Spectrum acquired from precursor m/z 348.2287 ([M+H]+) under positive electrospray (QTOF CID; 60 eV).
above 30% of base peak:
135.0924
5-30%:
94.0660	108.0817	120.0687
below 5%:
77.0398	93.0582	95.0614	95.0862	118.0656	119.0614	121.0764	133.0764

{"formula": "C19H29N3O3", "smiles": "COC(=O)CC1(CNC(=O)C2CCCc3nn(C)cc32)CCCCC1"}
